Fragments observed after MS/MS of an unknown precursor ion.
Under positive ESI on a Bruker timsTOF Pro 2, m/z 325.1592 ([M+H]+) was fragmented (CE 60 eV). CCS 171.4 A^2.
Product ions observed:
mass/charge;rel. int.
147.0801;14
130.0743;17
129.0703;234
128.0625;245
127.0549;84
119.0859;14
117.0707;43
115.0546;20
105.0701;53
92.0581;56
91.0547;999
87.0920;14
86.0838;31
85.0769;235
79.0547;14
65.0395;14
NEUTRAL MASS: 324.1508
PRECURSOR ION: C16H25N2O3S+
FRAGMENTS: 129.0703 C10H9+; 128.0625 C10H8+; 127.0549 C10H7+; 117.0707 C9H9+; 105.0701 C8H9+; 91.0547 C7H7+; 85.0769 C4H9N2+
DIAGNOSTIC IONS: 91.0547 = benzyl/tropylium
FORMULA: C16H24N2O3S
RDBE: 6
GROUPS: amide, sulfonamide, benzene ring, piperazine
SMILES: CCS(=O)(=O)N1CCN(C(=O)CCCc2ccccc2)CC1
NAME: 1-[4-(ethanesulfonyl)piperazin-1-yl]-4-phenylbutan-1-one
